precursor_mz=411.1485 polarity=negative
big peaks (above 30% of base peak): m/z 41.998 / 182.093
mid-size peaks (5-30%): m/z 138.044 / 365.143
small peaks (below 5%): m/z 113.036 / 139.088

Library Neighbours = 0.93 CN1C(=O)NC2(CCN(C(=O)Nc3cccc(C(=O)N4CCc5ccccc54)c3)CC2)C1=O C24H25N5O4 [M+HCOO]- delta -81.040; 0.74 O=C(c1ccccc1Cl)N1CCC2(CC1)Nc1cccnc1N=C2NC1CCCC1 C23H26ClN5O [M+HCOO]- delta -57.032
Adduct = [M+HCOO]-
Candidate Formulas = C17H20F2N4O3 (-0.1 ppm), C11H22N6O8 (+1.1 ppm), C12H18N10O4 (-2.6 ppm), C10H17F3N10O2 (+4.1 ppm), C17H23ClF4N2 (+4.7 ppm); 43 CHNOPSFCl formulas within 5 ppm
Formula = C17H20F2N4O3
Fragments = 365.143 C17H19F2N4O3-, 182.093 C8H12N3O2-, 139.088 C7H11N2O-, 138.044 C6H6N2O2-, 41.998 CNO-
Neutral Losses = CH2O2 (formic acid from the adduct) to 365.143
Diagnostic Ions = 41.998 = cyanate
Smiles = CC(NC(=O)N1CCC2(CC1)NC(=O)N(C)C2=O)c1cccc(F)c1F
Instrument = Orbitrap ID-X, MSn scans merged into one pseudo-MS2
Collision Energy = NCE 15/20/40/60 merged
